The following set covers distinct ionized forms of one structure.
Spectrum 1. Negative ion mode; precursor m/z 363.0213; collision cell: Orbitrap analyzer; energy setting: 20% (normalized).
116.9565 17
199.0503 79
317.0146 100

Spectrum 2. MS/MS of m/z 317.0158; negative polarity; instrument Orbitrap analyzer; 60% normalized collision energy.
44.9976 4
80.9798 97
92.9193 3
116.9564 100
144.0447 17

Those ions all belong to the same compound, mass 318.0231 from 363.0213 as [M+HCOO]-, 318.0231 from 317.0158 as [M-H]-.
formula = C15H11ClN2O2S
fragments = from the [M-H]- precursor, 80.9798 C4HS-
smiles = c1(CNC(=O)c2ccc(Cl)s2)ccnc(-c2ccco2)c1
